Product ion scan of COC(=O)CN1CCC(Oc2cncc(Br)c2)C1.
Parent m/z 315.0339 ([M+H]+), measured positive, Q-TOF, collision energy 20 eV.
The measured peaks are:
#1 142.0870	100 [C7H12NO2+]
#2 315.0340	73 [C12H16BrN2O3+]
#3 255.0134	29 [C10H12BrN2O+]
#4 173.9558	10 [C5H5BrNO+]
#5 84.0812	6 [C5H10N+]
#6 82.0660	5 [C5H8N+]
#7 114.0924	3 [C6H12NO+]
